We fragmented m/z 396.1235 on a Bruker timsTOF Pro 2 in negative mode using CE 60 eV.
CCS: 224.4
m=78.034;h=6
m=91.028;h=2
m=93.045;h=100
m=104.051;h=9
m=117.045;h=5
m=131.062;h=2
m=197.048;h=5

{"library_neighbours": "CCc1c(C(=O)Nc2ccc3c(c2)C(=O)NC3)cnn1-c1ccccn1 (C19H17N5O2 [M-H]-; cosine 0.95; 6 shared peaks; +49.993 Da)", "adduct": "[M-H]-", "formula": "C20H20ClN5O2", "fragments": "197.048 C9H10ClN2O-; 93.045 C5H5N2-; 78.034 C5H4N-", "groups": "amide, benzene ring, pyridine, pyrazole, aryl chloride", "smiles": "CCc1c(C(=O)Nc2ccc(Cl)c(C(=O)N(C)C)c2)cnn1-c1ccccn1", "name": "N-[4-chloro-3-(dimethylcarbamoyl)phenyl]-5-ethyl-1-(pyridin-2-yl)-1H-pyrazole-4-carboxamide"}
